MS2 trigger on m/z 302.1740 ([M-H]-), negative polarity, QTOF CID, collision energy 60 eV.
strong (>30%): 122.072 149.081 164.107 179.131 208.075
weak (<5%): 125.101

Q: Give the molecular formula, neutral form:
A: C14H21N7O
Q: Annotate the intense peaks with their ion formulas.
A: 179.131 C9H15N4-; 122.072 C6H8N3-
Q: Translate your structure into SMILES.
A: CCc1nc(C2CCN(C(=O)c3cnnn3CC)CC2)n[nH]1
